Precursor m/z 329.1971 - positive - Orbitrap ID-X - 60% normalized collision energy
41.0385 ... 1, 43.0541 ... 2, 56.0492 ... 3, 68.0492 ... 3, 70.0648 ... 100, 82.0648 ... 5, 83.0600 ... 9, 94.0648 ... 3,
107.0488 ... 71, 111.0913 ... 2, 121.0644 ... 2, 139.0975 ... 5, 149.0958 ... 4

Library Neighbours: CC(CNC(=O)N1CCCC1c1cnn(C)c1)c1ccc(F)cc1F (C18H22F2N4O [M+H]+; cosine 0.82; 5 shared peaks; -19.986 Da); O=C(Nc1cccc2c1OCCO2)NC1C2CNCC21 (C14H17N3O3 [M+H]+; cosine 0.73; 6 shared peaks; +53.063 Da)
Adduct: [M+H]+
Neutral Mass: 328.1899
Candidate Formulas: C18H24N4O2 (-0.3 ppm), C13H25ClN8 (+2.3 ppm), C17H28O6 (+3.8 ppm), C15H25FN4O3 (-3.8 ppm); 16 CHNOPSFCl formulas within 5 ppm
Formula: C18H24N4O2
Precursor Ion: C18H25N4O2+
Diagnostic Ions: 107.0488 = hydroxybenzyl; 70.0648 = pyrrolinium (proline/pyrrolidine immonium)
Smiles: CCCOc1ccc(CCC(=O)N2CCC(n3ccnn3)C2)cc1
